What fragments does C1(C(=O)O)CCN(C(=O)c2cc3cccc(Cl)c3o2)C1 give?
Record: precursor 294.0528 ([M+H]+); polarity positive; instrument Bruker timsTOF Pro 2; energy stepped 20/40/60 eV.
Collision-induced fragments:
strong (>30%): 123.0004 [C7H4Cl+] 178.9904 [C9H4ClO2+] 294.0538 [C14H13ClNO4+]
medium (5-30%): 124.0399 [C6H6NO2+] 276.0426 [C14H11ClNO3+]
weak (<5%): 248.0477 [C13H11ClNO2+]
Collision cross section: 163.9
